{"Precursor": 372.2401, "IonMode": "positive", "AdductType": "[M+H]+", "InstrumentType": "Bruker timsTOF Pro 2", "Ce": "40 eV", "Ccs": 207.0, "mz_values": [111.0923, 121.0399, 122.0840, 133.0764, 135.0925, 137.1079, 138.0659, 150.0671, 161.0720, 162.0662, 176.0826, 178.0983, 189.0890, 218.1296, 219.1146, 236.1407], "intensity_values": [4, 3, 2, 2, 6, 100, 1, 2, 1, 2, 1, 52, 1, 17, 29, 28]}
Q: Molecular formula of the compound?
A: C20H29N5O2
Q: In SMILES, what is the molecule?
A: Cc1nn(C)c(C)c1C(C)NC(=O)c1ccc(N2CC(C)OC(C)C2)nc1
